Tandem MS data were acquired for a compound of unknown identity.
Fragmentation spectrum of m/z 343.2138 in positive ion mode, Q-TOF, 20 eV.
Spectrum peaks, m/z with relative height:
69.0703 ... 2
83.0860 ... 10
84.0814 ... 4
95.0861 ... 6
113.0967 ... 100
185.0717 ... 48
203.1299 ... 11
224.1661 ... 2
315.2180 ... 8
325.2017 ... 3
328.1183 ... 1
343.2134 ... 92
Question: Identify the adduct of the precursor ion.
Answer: [M+H]+
Question: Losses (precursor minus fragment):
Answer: CO (carbon monoxide) to 315.2180
Question: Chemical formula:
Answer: C19H26N4O2
Question: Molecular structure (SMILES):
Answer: CC(C)C1CCOC1C(=O)N1CCC(Nc2ccc(C#N)cn2)CC1
